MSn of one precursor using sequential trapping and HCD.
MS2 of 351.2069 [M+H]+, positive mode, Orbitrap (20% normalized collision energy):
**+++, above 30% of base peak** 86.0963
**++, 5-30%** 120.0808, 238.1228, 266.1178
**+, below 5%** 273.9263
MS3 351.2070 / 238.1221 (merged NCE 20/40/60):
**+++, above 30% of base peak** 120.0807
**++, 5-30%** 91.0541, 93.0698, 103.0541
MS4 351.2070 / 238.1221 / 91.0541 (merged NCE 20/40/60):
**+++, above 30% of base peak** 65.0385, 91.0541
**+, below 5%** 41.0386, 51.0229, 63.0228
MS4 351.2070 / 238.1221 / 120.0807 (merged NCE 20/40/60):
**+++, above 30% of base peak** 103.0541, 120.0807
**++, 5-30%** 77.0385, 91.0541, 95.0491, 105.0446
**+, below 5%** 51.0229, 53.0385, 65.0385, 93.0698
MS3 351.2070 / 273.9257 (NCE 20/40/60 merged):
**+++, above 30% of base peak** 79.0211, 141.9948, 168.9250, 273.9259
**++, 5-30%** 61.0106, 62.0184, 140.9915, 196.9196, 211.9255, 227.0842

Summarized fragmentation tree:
C22H27N2O2+, minus C6H11NO gives C16H16NO+, minus C9H9NO gives C7H7+
C22H27N2O2+, minus C6H11NO gives C16H16NO+, minus C8H6O gives C8H10N+
- Chemical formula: C22H26N2O2
- Proposed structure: O=C(Cc1ccccc1)NC(Cc1ccccc1)C(=O)N1CCCCC1
